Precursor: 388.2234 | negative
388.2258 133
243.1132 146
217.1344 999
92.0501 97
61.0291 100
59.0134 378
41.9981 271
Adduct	[M-H]-
Formula	C21H31N3O4
Smiles	c1cc(NC(=O)N2CCC(OCCO)CC2)ccc1C(=O)N1CCCCCC1
Instrument	Orbitrap ID-X
Collision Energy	NCE 45%
